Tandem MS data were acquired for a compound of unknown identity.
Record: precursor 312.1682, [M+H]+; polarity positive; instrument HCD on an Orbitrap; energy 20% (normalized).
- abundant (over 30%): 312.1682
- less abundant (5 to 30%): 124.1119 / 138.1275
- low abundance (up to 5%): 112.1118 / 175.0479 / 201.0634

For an [M+H]+ ion, the uncharged species has mass 312.1682 - 1.0073 = 311.1609 Da.
Formula: C16H20F3N3, 0.0 ppm, RDBE 7 (one of 9 candidates at 5 ppm).
Product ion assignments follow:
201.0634 C9H8F3N2+, loss of C7H13N
175.0479 C7H6F3N2+, loss of C9H15N
138.1275 C9H16N+, loss of C7H5F3N2
124.1119 C8H14N+, loss of C8H7F3N2
The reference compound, FC(F)(F)c1cc(N2CC(N3CC4CCCC4C3)C2)ccn1, has the formula C16H20F3N3.
